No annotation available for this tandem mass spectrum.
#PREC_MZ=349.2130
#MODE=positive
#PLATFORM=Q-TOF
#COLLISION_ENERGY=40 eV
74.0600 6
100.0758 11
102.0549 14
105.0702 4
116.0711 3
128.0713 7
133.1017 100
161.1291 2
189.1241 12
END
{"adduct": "[M+H]+", "neutral_mass": "348.2049", "formula": "C19H28N2O4", "smiles": "Cc1cc(C)c(CC(=O)N2CCOC(CN(C)CC(=O)O)C2)c(C)c1"}
